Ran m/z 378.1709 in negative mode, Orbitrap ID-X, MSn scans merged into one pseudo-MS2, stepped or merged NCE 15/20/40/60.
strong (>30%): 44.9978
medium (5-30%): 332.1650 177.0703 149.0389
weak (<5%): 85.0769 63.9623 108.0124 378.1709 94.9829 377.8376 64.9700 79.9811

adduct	[M+HCOO]-
neutral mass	333.1722
formula	C14H27N3O4S
neutral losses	CH2O2 (formic acid from the adduct) to 332.1650
smiles	CCS(=O)(=O)N1CCN(C(=O)NC2CCOC(C)(C)C2)CC1
